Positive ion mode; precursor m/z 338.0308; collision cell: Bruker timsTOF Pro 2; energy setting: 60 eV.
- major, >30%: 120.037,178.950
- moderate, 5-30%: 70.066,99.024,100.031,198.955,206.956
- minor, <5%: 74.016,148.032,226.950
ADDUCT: [M+H]+
NEUTRAL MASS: 337.0226
PRECURSOR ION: C14H14BrFN3O+
FRAGMENTS: 198.955 C8H5BrF+; 120.037 C8H5F+; 70.066 C4H8N+
FORMULA: C14H13BrFN3O
RDBE: 9
GROUPS: primary amine, benzene ring, aryl fluoride, aryl bromide
SMILES: NC1(c2noc(C=Cc3cc(Br)ccc3F)n2)CCC1
